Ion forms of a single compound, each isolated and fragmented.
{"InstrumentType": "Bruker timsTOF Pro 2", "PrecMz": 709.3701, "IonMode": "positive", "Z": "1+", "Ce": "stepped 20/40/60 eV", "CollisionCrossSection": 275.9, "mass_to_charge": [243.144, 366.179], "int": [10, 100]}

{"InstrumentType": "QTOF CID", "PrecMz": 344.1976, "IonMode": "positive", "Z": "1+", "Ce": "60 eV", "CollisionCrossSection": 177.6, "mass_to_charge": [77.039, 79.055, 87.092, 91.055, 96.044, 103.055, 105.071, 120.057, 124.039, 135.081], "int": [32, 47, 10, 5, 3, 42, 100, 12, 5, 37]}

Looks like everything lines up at 343.1904 from 709.3701 as [2M+Na]+; 343.1903 from 344.1976 as [M+H]+ neutral.
Neutral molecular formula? C19H25N3O3. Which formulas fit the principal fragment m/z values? from the [M+H]+ precursor, 135.081 C9H11O+; 105.071 C8H9+; 103.055 C8H7+; 79.055 C6H7+; 77.039 C6H5+. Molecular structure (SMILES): COc1ccccc1C(C)N1CCN(C(=O)Cc2cc(C)on2)CC1.
